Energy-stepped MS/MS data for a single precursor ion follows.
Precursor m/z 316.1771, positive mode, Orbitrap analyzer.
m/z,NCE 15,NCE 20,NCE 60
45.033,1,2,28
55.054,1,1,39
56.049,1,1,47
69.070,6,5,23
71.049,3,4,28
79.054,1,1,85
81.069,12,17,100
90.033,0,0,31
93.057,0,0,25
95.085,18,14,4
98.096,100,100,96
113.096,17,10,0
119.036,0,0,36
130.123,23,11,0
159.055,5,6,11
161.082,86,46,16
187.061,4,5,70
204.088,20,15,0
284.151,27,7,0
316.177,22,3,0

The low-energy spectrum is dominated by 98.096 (C6H12N+), the high-energy spectrum by 81.069 (C6H9+).
adduct	[M+H]+
fragments	284.151 C15H18N5O+, 204.088 C9H10N5O+, 187.061 C9H7N4O+, 161.082 C8H9N4+, 130.123 C7H16NO+, 113.096 C7H13O+, 98.096 C6H12N+, 95.085 C7H11+
formula	C16H21N5O2
smiles	C1CC1(CCOC)CNC(=O)Nc1cccc(-n2ccnn2)c1
